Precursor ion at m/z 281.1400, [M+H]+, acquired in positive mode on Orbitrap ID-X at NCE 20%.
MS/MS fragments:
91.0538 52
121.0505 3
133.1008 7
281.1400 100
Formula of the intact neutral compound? C16H16N4O
Predicted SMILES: CCC(Cc1ccccc1)c1nc(-c2ncccn2)no1
